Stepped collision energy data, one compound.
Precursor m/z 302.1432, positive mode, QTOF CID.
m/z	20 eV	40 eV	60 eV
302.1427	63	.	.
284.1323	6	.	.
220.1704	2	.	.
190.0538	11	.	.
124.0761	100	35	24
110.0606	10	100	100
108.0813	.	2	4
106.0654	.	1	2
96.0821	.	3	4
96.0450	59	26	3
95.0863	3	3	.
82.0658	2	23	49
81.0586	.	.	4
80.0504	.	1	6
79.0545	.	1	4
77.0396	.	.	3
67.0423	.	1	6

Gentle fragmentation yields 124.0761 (C7H10NO+) as the main ion, while stronger fragmentation makes 110.0606 (C6H8NO+) the main ion.
{"adduct": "[M+H]+", "formula": "C14H23NO4S", "name": "1-{[(3-ethyl-5-methyl-1,2-oxazol-4-yl)methanesulfonyl]methyl}cyclohexan-1-ol", "smiles": "CCc1noc(C)c1CS(=O)(=O)CC1(O)CCCCC1"}
